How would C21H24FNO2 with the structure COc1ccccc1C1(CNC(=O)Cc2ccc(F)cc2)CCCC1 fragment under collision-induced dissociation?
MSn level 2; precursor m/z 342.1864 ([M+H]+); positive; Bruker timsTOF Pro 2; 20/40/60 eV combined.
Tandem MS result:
121.065 1.00 C8H9O+ / 91.055 0.81 C7H7+ / 109.045 0.36 C7H6F+ / 342.187 0.35 C21H25FNO2+ / 234.130 0.32 C14H17FNO+ / 154.067 0.31 C8H9FNO+ / 98.097 0.29 C6H12N+ / 81.070 0.11 C6H9+ / 93.070 0.09 C7H9+ / 189.128 0.06 / 79.054 0.03 C6H7+ / 65.039 0.03 C5H5+
Collision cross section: 178.0
